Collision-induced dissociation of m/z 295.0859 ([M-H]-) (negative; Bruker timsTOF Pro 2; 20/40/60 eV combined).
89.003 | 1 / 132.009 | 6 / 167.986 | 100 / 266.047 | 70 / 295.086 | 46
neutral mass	296.0928
formula	C14H17ClN2O3
fragments	266.047 C12H11ClN2O3-; 167.986 C7H3ClNO2-; 132.009 C7H2NO2-
smiles	CCOc1ccc(NC(=O)C2CCCC(=O)N2)cc1Cl
name	(2R)-N-(3-chloro-4-ethoxyphenyl)-6-oxopiperidine-2-carboxamide
